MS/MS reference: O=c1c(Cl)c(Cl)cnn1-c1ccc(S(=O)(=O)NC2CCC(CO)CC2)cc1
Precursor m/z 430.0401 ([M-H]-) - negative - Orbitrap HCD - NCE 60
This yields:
50.003 (int. 94)
63.962 (int. 100)
64.970 (int. 29)
70.946 (int. 8)
126.092 (int. 9)
133.040 (int. 7)
133.064 (int. 6)
148.943 (int. 15)
181.991 (int. 8)
197.002 (int. 5)
201.993 (int. 7)
203.001 (int. 10)
